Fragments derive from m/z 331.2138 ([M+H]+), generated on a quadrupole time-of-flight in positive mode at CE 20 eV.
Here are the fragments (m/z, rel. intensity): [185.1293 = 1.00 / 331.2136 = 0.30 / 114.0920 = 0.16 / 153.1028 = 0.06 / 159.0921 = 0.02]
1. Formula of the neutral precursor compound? C18H26N4O2
2. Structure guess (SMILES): CNC(=O)C1(COC)CCCN1CCc1nc2ccccc2n1C
